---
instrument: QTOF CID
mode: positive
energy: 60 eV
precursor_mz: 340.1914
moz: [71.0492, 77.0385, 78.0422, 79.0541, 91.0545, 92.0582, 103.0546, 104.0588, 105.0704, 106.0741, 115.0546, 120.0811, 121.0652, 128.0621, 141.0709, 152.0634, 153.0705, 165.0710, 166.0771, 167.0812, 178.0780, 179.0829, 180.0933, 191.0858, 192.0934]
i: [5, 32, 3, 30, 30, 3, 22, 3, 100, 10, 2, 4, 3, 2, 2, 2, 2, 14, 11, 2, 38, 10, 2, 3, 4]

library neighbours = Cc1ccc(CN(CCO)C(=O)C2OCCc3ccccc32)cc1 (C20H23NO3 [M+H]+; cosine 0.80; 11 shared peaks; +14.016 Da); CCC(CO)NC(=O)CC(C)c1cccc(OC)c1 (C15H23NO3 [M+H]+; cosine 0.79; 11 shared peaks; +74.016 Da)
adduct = [M+H]+
candidate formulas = C21H25NO3 (+2.0 ppm), C16H34ClNS2 (+5.9 ppm), C15H30ClNO5 (+8.5 ppm), C11H29N7OS2 (-10.0 ppm); 32 CHNOPSFCl formulas within 10 ppm
formula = C21H25NO3
precursor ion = C21H26NO3+
fragments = 178.0780 C14H10+, 105.0704 C8H9+, 91.0545 C7H7+, 79.0541 C6H7+, 77.0385 C6H5+
diagnostic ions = 91.0545 = benzyl/tropylium; 77.0385 = phenyl
groups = amide; benzene ring
smiles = O1CCCC1CC(=O)NCc1cccc(COCc2ccccc2)c1
